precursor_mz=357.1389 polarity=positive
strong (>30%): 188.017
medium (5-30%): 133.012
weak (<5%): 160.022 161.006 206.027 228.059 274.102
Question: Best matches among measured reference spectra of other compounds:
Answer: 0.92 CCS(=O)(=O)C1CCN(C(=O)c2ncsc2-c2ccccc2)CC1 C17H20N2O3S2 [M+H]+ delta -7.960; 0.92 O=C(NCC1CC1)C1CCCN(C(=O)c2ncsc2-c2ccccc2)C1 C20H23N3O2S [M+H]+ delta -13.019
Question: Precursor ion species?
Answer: [M+H]+
Question: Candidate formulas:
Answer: C18H20N4O2S (+2.6 ppm), C13H21ClN8S (+5.0 ppm), C13H26FN2O4PS (-5.2 ppm), C11H23ClFN6O2P (+6.6 ppm); 83 CHNOPSFCl formulas within 10 ppm
Question: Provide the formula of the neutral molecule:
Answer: C18H20N4O2S
Question: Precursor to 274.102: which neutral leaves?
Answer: C4H5NO
Question: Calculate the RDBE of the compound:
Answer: 11
Question: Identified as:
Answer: 3-cyclopropyl-1-[1-(5-phenyl-1,3-thiazole-4-carbonyl)pyrrolidin-3-yl]urea
Question: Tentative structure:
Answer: O=C(NC1CC1)NC1CCN(C(=O)c2ncsc2-c2ccccc2)C1
Question: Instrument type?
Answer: Bruker timsTOF Pro 2
Question: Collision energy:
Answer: 40 eV
Question: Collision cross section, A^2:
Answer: 184.6
